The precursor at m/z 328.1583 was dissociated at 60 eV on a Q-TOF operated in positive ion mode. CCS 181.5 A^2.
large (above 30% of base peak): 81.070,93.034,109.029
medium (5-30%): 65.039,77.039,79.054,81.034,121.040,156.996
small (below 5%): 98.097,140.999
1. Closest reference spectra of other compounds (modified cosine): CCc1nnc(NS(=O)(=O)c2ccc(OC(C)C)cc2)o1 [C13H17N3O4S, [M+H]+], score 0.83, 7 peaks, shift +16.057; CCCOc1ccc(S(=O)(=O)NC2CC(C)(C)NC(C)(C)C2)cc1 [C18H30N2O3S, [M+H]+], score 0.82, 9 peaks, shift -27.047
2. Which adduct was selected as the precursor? [M+H]+
3. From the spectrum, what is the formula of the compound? C16H25NO4S
4. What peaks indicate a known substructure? 77.039 = phenyl
5. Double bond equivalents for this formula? 5
6. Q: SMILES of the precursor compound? CC(C)COc1ccc(S(=O)(=O)NC2CCC(CO)C2)cc1
